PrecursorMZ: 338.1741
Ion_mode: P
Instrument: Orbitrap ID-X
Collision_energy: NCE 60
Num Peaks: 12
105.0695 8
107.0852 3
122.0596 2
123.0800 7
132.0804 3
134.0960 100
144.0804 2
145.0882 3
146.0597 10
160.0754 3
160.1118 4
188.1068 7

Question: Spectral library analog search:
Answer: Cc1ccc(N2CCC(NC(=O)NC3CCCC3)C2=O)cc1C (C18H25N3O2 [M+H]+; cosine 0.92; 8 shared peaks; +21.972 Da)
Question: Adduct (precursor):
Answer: [M+H]+
Question: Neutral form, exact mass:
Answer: 337.1678
Question: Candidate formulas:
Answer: C16H32ClNS2 (+1.0 ppm), C13H24F5NO3 (-2.4 ppm), C21H23NO3 (-2.9 ppm), C15H28ClNO5 (+3.6 ppm); 19 CHNOPSFCl formulas within 5 ppm
Question: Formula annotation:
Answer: C21H23NO3
Question: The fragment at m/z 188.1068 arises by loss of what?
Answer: C9H10O2
Question: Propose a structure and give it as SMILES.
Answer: Cc1ccc(N2CC(C(=O)Oc3cc(C)ccc3C)CC2=O)c(C)c1
